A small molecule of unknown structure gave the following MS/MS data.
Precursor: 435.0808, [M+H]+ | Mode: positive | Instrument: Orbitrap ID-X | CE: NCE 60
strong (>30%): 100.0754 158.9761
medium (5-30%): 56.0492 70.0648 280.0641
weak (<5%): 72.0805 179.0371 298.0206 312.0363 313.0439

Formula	C20H20Cl2N4OS
Smiles	Clc1cccc(Cl)c1CSc1nnc(CN2CCOCC2)n1-c1ccccc1
Name	2,6-dichlorobenzyl 5-(4-morpholinylmethyl)-4-phenyl-4H-1,2,4-triazol-3-yl sulfide
